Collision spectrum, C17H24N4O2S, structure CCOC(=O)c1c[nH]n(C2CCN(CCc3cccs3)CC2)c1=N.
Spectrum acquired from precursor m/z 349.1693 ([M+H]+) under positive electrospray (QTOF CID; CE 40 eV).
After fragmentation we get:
77.0398 | 3 = C6H5+
84.0819 | 8 = C5H10N+
96.0819 | 3 = C6H10N+
111.0271 | 100 = C6H7S+
194.1008 | 44 = C11H16NS+
CCS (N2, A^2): 182.1
